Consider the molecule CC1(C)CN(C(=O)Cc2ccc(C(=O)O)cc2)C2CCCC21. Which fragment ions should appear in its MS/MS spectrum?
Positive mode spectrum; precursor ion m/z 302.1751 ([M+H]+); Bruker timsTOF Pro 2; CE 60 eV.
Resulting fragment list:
(67.0546,5) (C5H7+); (77.0390,17) (C6H5+); (79.0545,15) (C6H7+); (81.0702,18) (C6H9+); (89.0388,2) (C7H5+); (91.0547,15) (C7H7+); (107.0494,100) (C7H7O+); (135.0445,75) (C8H7O2+); (145.0286,3) (C9H5O2+)
CCS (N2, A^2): 175.6
